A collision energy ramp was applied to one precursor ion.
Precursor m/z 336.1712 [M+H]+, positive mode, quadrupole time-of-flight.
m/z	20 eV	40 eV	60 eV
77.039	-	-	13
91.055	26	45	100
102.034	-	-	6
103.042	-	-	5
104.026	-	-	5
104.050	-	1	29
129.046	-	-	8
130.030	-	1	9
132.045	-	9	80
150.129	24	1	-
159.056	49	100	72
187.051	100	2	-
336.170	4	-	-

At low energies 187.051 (C10H7N2O2+) dominates the spectrum; 91.055 (C7H7+) does so at high energies.
fragments: 187.051 C10H7N2O2+; 159.056 C9H7N2O+; 150.129 C10H16N+; 132.045 C8H6NO+; 104.050 C7H6N+; 91.055 C7H7+; 77.039 C6H5+
formula: C20H21N3O2
smiles: CC(C)N(Cc1ccccc1)C(=O)Cn1ncc2ccccc2c1=O
